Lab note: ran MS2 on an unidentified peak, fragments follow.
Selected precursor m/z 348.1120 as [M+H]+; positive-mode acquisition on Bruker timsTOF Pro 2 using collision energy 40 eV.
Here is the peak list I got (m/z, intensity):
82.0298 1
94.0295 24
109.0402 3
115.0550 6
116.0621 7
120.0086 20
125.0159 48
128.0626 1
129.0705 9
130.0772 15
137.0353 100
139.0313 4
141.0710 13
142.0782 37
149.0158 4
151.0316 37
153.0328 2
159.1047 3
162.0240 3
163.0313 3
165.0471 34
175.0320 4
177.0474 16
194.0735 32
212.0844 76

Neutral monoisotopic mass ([M+H]+): 348.1120 - 1.0073 = 347.1047 Da
How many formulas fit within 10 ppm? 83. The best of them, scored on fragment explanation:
C15H17N5O3S -1.4 ppm, 100%
C12H15F2N5O5 +1.7 ppm, 100%
C17H18ClN3O3 +3.0 ppm, 100%
Fragments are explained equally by C17H18ClN3O3 and C15H17N5O3S; identified formula C17H18ClN3O3 (+3.0 ppm, RDBE 10).
Can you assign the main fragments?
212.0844 C11H15ClNO+, loss of C6H4N2O2
194.0735 C11H13ClN+, loss of C6H6N2O3
165.0471 C10H10Cl+, loss of C7H9N3O3
151.0316 C9H8Cl+, loss of C8H11N3O3
142.0782 C11H10+, loss of C6H9ClN3O3
137.0353 C6H5N2O2+, loss of C11H14ClNO
125.0159 C7H6Cl+, loss of C10H13N3O3; chlorobenzyl
Here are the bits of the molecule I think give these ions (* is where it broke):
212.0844 *N1CC(CO)C(c2ccc(Cl)cc2)C1
194.0735 *CC1CN(*)CC1c1ccc(Cl)cc1
137.0353 *C(=O)c1cc(C(N)=O)c[nH]1
125.0159 *C(*)c1ccc(Cl)cc1
The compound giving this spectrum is 5-[(3R,4S)-3-(4-chlorophenyl)-4-(hydroxymethyl)pyrrolidine-1-carbonyl]-1H-pyrrole-3-carboxamide, C17H18ClN3O3, SMILES NC(=O)c1c[nH]c(C(=O)N2CC(CO)C(c3ccc(Cl)cc3)C2)c1.
A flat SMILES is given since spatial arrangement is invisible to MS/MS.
